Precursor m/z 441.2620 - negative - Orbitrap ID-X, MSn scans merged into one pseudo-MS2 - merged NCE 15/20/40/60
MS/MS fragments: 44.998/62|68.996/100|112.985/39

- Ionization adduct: [M+HCOO]-
- Monoisotopic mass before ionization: 396.2638
- Candidate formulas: C22H32N6O (+0.1 ppm), C27H34F2 (+2.4 ppm), C20H42FO2PS (+2.7 ppm), C19H38F2N2O2S (+4.0 ppm), C21H37ClN4O (-4.5 ppm); 19 CHNOPSFCl formulas within 5 ppm
- Which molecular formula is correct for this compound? C22H32N6O
- Which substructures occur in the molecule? amide, pyridine, piperidine, pyrimidine
- What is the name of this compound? 3-{1-[6-(ETHYLAMINO)PYRIMIDIN-4-YL]PIPERIDIN-3-YL}-N-METHYL-N-[2-(PYRIDIN-2-YL)ETHYL]PROPANAMIDE
- Output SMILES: CCNc1cc(N2CCCC(CCC(=O)N(C)CCc3ccccn3)C2)ncn1
